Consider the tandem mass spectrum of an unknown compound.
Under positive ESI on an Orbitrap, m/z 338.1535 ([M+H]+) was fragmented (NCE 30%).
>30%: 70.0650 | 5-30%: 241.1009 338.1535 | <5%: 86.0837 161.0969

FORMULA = C16H23N3O3S
SMILES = Cc1ccc(S(=O)(=O)N2CCN(C(=O)C3CCCN3)CC2)cc1
